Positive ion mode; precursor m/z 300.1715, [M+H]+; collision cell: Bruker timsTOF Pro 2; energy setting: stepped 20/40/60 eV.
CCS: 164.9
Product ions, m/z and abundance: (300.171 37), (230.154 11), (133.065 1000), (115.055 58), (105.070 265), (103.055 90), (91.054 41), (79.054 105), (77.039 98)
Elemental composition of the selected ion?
C17H22N3O2+
Formula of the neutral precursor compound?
C17H21N3O2
Sum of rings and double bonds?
9
Which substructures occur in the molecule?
amide, benzene ring
Candidate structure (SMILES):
CCc1ccccc1C(=O)N1CCCCCC1c1ncon1
Name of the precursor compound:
1-(2-ethylbenzoyl)-2-(1,2,4-oxadiazol-3-yl)azepane
